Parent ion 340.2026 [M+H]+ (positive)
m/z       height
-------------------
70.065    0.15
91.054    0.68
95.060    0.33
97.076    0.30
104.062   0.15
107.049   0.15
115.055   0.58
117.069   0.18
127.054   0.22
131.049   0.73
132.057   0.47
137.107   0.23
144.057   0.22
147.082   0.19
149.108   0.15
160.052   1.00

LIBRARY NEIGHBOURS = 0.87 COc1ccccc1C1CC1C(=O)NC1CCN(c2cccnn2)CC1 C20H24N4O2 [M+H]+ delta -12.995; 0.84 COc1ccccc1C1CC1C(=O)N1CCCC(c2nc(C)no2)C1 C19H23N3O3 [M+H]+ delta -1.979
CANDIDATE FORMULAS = C15H28F3N3S (-0.8 ppm), C20H25N3O2 (+1.9 ppm), C10H23F2N9O2 (+3.1 ppm), C16H31ClFNO3 (-6.9 ppm), C25H25N (-10.0 ppm); 29 CHNOPSFCl formulas within 10 ppm
FORMULA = C20H25N3O2
FRAGMENTS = 160.052 C8H6N3O+; 132.057 C7H6N3+; 131.049 C9H7O+; 115.055 C9H7+; 91.054 C7H7+
SMILES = COc1ccccc1C1CC1C(=O)N1CCCC(c2cc(C)[nH]n2)C1
INSTRUMENT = Bruker timsTOF Pro 2
COLLISION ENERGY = 60 eV
CCS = 187.5
